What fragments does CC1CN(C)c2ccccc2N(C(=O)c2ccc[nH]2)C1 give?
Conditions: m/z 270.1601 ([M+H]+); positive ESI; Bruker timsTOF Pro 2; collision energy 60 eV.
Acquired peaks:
Tall: 119.061 [C7H7N2+]
Medium: 94.029 [C5H4NO+]	135.092 [C8H11N2+]	162.116 [C10H14N2+]	133.076 [C8H9N2+]
Short: 66.034 [C4H4N+]	93.058 [C6H7N+]	106.065 [C7H8N+]	94.065	130.065 [C9H8N+]	92.050 [C6H6N+]	91.054 [C7H7+]
